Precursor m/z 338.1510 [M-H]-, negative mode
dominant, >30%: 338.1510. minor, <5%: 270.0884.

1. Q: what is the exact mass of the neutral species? 339.1583
2. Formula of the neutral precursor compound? C19H21N3O3
3. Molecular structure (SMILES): CC(=O)Nc1cccc(NC(=O)c2ccnc(OC3CCCC3)c2)c1
4. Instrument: Orbitrap ID-X
5. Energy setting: NCE 20
